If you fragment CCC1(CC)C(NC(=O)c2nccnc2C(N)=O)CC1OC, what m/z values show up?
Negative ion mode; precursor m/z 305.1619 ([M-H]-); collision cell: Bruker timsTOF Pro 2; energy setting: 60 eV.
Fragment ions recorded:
-----
79.0305 100% = C4H3N2-,
148.0151 82% = C6H2N3O2-,
121.0405 14%,
105.0330 10%,
148.0502 7% = C7H6N3O-,
93.0457 6% = C5H5N2-,
133.0279 4%,
104.0250 4% = C5H2N3-
-----
